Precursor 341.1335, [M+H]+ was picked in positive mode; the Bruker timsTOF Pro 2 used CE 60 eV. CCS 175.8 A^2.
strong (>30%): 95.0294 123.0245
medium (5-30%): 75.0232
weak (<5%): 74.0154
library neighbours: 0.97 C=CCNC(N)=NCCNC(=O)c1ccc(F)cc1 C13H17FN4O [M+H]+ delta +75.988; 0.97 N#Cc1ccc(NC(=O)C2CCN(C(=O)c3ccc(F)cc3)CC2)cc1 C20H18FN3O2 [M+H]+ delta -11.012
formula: C16H21FN2O3S
fragments: 123.0245 C7H4FO+, 95.0294 C6H4F+, 75.0232 C6H3+
smiles: O=C(c1ccc(F)cc1)N1CCC(N2CCS(=O)(=O)CC2)CC1
